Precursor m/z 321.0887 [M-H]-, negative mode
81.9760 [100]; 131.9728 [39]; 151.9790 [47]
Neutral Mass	322.0963
Formula	C13H17F3N2O2S
Precursor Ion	C13H16F3N2O2S-
Fragments	151.9790 C4HF3NS-; 131.9728 C4F2NS-; 81.9760 C3NS-
Groups	amide, thiazole, trifluoromethyl
Name	2-(oxolan-2-yl)-N-{1-[4-(trifluoromethyl)-1,3-thiazol-2-yl]propyl}acetamide
Smiles	CCC(NC(=O)CC1CCCO1)c1nc(C(F)(F)F)cs1
Instrument	Bruker timsTOF Pro 2
Collision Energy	40 eV
Ccs	171.4
